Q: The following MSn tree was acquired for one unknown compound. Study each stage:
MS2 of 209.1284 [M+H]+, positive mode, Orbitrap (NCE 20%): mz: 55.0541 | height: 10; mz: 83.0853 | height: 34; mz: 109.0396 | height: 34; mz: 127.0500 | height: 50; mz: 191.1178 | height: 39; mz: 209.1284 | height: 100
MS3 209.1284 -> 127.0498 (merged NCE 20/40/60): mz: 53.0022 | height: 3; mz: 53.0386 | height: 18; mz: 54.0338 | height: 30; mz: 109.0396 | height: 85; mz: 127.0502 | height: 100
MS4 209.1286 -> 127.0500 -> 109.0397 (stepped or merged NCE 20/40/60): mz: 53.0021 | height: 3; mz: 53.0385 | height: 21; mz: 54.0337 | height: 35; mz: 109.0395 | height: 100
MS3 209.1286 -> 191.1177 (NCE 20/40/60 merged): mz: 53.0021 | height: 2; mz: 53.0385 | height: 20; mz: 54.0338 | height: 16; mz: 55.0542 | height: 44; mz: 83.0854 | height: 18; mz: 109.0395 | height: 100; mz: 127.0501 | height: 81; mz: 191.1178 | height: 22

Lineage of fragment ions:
C11H17N2O2+ -(C6H10)-> C5H7N2O2+ -(H2O)-> C5H5N2O+
C11H17N2O2+ -(H2O)-> C11H15N2O+
{"formula": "C11H16N2O2", "smiles": "Cc1cc(C(=O)O)nn1C1CCCCC1"}
